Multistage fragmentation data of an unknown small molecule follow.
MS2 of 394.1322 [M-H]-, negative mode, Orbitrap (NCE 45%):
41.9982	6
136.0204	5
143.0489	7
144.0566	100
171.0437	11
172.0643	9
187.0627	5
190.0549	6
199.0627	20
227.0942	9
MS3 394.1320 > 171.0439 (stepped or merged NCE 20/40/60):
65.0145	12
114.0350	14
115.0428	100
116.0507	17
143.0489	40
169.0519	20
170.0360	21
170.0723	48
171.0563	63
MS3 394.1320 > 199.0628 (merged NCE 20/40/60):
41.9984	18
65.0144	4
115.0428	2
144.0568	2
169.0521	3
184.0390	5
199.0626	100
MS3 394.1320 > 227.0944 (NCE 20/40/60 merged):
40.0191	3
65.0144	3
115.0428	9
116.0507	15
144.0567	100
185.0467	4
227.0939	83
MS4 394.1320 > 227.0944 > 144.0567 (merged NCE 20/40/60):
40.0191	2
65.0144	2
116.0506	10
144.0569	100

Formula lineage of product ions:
C20H17FN5O3- -(C11H12FN2O2)-> C9H5N3O-
C20H17FN5O3- -(C10H10FNO2)-> C10H7N4O-
C20H17FN5O3- -(C8H6FNO2)-> C12H11N4O- -(C4H5NO)-> C8H6N3-
Question: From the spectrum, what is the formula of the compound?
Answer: C20H18FN5O3
Question: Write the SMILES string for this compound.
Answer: COc1ccc(C2=NOC(CNC(=O)c3cn[nH]c3-c3ccncc3)C2)cc1F
